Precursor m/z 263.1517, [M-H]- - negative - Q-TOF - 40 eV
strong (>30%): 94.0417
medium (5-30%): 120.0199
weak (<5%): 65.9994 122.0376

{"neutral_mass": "264.1586", "candidate_formulas": "C13H20N4O2 (+1.3 ppm), C10H21FN4O3 (-3.0 ppm), C13H28OS2 (+3.1 ppm), C8H21ClN8 (+4.6 ppm), C12H24O6 (+6.4 ppm); 7 CHNOPSFCl formulas within 10 ppm", "formula": "C13H20N4O2", "fragments": "120.0199 C5H2N3O-, 94.0417 C4H4N3-", "smiles": "CC(C)CC1COCCN1C(=O)Nc1ccnnc1"}
